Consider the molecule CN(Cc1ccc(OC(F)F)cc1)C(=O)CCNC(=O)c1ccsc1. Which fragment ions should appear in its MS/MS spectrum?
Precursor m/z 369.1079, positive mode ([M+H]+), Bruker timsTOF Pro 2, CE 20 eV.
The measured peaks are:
strong (above 30% of base peak) at m/z 157.047	182.028	188.089.
medium (5-30%) at m/z 140.017	242.099	369.108.
